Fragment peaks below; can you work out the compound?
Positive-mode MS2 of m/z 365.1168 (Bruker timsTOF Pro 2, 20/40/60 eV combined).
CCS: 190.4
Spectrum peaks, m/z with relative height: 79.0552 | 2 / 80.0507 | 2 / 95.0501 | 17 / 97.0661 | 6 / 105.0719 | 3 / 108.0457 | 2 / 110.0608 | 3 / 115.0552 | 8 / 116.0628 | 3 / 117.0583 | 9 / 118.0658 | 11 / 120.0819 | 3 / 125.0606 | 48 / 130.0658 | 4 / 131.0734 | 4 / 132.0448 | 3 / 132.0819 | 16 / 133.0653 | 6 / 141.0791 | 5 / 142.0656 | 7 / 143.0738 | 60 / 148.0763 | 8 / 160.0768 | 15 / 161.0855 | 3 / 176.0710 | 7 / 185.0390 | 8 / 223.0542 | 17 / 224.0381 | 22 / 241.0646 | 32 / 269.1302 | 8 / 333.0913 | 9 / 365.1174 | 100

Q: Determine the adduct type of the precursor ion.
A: [M+H]+
Q: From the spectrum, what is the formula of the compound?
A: C17H20N2O5S
Q: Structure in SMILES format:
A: COCC(NS(=O)(=O)c1ccc2c(c1)CCCC(=O)N2)c1ccco1
